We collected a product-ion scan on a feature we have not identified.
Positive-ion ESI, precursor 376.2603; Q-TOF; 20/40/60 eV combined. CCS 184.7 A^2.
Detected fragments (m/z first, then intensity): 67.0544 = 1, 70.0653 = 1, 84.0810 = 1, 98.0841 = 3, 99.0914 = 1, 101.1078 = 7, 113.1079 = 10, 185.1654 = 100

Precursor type [M+H]+; M(neutral) = 376.2603 - 1.0073 = 375.2530 Da.
Taking C21H33N3O3 from the 21 candidates at 10 ppm (+2.2 ppm error, RDBE 7).
Product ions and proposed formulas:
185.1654 C10H21N2O+, loss of C11H13NO2
113.1079 C6H13N2+, loss of C15H21NO3
101.1078 C5H13N2+, loss of C16H21NO3
98.0841 C5H10N2+, loss of C16H24NO3
Solution: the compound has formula C21H33N3O3 and SMILES Cc1cc(CCNC(=O)N2CCN(C3CCOCC3)CC2C)cc(C)c1O.
